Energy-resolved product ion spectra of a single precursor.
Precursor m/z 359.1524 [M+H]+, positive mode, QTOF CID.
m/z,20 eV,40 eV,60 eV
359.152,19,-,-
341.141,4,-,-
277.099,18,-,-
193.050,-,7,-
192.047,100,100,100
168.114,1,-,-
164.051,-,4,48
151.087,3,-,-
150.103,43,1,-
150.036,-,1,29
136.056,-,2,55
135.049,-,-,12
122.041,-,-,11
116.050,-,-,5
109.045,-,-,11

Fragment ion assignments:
277.099 C14H14FN2O3+, 192.047 C10H7FNO2+, 164.051 C9H7FNO+, 150.036 C8H5FNO+, 136.056 C8H7FN+, 135.049 C8H6FN+, 122.041 C7H5FN+, 109.045 C7H6F+
Anyone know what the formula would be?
C18H19FN4O3
Suggested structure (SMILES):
C1CC(=O)Nc2cc(F)c(C(=O)NC3CCOC3c3cnn(C)c3)cc21
